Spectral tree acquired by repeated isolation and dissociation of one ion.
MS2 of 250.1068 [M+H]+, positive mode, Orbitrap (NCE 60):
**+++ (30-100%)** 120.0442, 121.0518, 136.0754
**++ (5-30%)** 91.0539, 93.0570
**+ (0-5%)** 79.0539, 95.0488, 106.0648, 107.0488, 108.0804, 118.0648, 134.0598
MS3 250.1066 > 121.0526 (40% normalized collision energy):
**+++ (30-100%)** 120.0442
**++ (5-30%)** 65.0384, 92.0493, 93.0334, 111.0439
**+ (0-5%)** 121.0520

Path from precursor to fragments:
C13H16NO4+ -(C6H9O3)-> C7H7NO+
Q: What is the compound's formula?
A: C13H15NO4
Q: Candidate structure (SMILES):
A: COc1ccccc1N1CC(C(=O)O)CCC1=O
Q: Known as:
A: 1-(2-methoxyphenyl)-6-oxopiperidine-3-carboxylic acid
